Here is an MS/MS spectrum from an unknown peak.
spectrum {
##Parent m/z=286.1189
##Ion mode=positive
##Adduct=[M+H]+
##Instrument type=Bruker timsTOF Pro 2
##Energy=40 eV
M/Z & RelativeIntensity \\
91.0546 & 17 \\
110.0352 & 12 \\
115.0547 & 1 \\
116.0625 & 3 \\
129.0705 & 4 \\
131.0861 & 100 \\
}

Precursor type [M+H]+; M(neutral) = 286.1189 - 1.0073 = 285.1116 Da.
29 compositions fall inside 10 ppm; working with C15H15N3O3 (+1.0 ppm; RDBE 10).
Product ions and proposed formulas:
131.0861 C10H11+, loss of C5H5N3O3
129.0705 C10H9+, loss of C5H7N3O3
116.0625 C9H8+, loss of C6H8N3O3
110.0352 C4H4N3O+, loss of C11H12O2
91.0546 C7H7+, loss of C8H9N3O3; benzyl/tropylium
Which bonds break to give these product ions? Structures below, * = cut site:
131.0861 *C1CCCc2ccccc21
129.0705 *C1CCCc2ccccc21
116.0625 *CCCc1ccccc1*
91.0546 *Cc1ccccc1*
Assigned: 4-(1,2,3,4-tetrahydronaphthalene-1-amido)-1H-pyrazole-3-carboxylic acid / C15H15N3O3 / O=C(O)c1n[nH]cc1NC(=O)C1CCCc2ccccc21
